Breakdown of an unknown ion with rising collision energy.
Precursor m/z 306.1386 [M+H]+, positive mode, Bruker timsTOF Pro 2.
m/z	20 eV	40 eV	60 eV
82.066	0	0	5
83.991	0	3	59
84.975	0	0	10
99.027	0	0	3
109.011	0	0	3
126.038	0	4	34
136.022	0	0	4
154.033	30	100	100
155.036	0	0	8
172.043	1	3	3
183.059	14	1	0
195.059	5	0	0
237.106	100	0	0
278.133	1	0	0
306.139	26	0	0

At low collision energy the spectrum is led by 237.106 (C12H17N2OS+); at high energy, 154.033 (C7H8NOS+) takes over.
fragments	237.106 C12H17N2OS+; 183.059 C8H11N2OS+; 154.033 C7H8NOS+; 126.038 C6H8NS+; 83.991 C3H2NS+
formula	C14H19N5OS
smiles	CC(C)c1nc(C(=O)N2CCC(n3ccnn3)CC2)cs1
name	1-[2-(propan-2-yl)-1,3-thiazole-4-carbonyl]-4-(1H-1,2,3-triazol-1-yl)piperidine
